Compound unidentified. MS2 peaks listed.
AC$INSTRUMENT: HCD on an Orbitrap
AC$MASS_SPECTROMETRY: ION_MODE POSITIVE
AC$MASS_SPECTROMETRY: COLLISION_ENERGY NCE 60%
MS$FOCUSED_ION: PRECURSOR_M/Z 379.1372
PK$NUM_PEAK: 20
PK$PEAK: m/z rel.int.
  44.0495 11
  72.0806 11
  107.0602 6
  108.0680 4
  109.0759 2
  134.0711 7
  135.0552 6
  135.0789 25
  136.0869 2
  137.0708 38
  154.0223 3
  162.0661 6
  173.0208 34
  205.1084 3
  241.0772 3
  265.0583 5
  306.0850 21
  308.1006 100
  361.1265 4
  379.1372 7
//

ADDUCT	[M+H]+
NEUTRAL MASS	378.1304
FORMULA	C18H17F3N4O2
RDBE	11
GROUPS	amide; urea; benzene ring; pyridine; trifluoromethyl
SMILES	CCN1CCN(c2ccc(NC(=O)c3ccc(C(F)(F)F)cc3)cn2)C1=O
